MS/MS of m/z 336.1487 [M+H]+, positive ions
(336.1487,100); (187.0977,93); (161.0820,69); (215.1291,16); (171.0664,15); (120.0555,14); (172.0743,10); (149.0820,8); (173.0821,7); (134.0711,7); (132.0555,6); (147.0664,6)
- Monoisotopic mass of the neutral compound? 335.1416
- Composition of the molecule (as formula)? C15H21N5O2S
- Enter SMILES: Cn1c(N2CCCC(NS(=O)(=O)C3CC3)C2)nc2cccnc21
- Instrument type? Orbitrap ID-X, MSn scans merged into one pseudo-MS2
- CE: NCE 20/40/60 merged
